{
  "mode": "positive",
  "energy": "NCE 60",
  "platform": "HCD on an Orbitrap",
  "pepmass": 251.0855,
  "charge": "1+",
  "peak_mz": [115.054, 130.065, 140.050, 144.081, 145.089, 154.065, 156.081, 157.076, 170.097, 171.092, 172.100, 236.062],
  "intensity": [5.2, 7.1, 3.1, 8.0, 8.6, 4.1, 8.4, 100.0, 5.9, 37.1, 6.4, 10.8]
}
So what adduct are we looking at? [M+H]+. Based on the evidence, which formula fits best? C12H14N2O2S. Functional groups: aniline nitrogen, sulfonamide, benzene ring. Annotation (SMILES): CN(C)c1cccc2c(S(N)(=O)=O)cccc12. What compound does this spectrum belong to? Dansylamide.
